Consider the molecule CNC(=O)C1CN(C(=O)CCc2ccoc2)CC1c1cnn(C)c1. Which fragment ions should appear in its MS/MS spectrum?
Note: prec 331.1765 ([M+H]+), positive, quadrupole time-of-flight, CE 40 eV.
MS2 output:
1) 178.098 , 999 "C9H12N3O+"
2) 136.087 , 770 "C7H10N3+"
3) 95.061 , 737 "C5H7N2+"
4) 124.087 , 722 "C6H10N3+"
5) 180.114 , 550 "C9H14N3O+"
6) 149.071 , 526 "C8H9N2O+"
7) 95.049 , 483 "C6H7O+"
8) 81.034 , 462 "C5H5O+"
